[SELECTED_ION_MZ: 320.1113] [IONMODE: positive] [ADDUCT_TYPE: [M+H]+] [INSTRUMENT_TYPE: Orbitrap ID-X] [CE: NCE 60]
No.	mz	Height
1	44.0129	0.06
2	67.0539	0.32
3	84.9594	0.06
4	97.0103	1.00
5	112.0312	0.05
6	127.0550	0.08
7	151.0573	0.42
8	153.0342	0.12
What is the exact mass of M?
319.1042
Formula, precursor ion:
C17H19FNO2S+
Neutral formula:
C17H18FNO2S
Degree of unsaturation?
9
Give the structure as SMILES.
c1(C2(NC(=O)c3ccc(OC)c(F)c3)CCCC2)cccs1
